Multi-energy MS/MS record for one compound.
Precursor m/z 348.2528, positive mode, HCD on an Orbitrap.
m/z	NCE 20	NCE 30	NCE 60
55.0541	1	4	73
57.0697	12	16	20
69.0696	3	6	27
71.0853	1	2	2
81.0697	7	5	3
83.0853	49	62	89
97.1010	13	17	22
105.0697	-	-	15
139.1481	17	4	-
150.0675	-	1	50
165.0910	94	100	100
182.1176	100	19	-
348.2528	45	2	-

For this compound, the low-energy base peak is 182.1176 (C10H16NO2+) and the high-energy base peak is 165.0910 (C10H13O2+).
- Adduct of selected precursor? [M+H]+
- Elemental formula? C21H33NO3
- Propose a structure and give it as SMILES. CCCCC1CCC(C(=O)NCCc2ccc(OC)c(OC)c2)CC1
